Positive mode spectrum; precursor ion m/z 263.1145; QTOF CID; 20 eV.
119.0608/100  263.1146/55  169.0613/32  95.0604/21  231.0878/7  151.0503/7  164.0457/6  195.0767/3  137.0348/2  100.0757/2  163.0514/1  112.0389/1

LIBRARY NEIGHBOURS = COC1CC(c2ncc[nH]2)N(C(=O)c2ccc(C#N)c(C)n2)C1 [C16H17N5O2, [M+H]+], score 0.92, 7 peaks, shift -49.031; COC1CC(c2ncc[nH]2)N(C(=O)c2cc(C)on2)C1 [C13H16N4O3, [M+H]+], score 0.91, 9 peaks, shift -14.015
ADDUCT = [M+H]+
CANDIDATE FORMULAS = C12H14N4O3 (+2.4 ppm), C10H19N2O4P (-3.9 ppm), C12H22O2S2 (+4.2 ppm), C8H18F3N2O2P (+5.4 ppm), C11H18O7 (+7.5 ppm); 16 CHNOPSFCl formulas within 10 ppm
FORMULA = C12H14N4O3
SMILES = o1ccc(C(=O)N2CC(OC)CC2c2ncc[nH]2)n1
